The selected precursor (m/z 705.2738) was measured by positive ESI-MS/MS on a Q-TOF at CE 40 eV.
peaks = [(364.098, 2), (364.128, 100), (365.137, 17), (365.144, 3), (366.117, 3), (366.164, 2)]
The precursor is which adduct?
[2M+Na]+
Formula:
C15H23N3O4S
